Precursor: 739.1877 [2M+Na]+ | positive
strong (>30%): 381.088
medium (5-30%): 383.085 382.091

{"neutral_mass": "358.0987", "formula": "C18H18N2O4S", "instrument": "Bruker timsTOF Pro 2", "collision_energy": "20 eV", "ccs": "246.7"}
